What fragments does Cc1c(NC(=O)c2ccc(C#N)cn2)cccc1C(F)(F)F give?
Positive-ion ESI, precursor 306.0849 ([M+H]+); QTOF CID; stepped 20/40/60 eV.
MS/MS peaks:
dominant (30-100%): m/z 103.029 [C6H3N2+], 131.024 [C7H3N2O+], 288.075 [C15H9F3N3+]
intermediate (5-30%): m/z 76.018 [C5H2N+], 109.045, 248.063, 268.068 [C15H8F2N3+], 306.085 [C15H11F3N3O+]
